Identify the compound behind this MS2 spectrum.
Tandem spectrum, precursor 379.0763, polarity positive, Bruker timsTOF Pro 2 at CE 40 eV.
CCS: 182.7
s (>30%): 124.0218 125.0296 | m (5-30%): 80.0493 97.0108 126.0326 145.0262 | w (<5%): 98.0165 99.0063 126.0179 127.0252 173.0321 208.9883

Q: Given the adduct [M+H]+, what is the neutral mass? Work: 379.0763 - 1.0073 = 378.0690 Da.
Of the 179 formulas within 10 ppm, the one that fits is C15H17F3N2O2S2 (+1.8 ppm, RDBE 7).
Main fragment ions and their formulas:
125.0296 C6H7NS+, loss of C9H11F3NO2S
124.0218 C6H6NS+, loss of C9H12F3NO2S
97.0108 C5H5S+, loss of C10H13F3N2O2S
Q: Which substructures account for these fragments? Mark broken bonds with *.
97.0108 *C(*)c1cccs1
Spectrum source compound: CN(C)C(CNS(=O)(=O)c1ccc(C(F)(F)F)cc1)c1cccs1, C15H17F3N2O2S2.
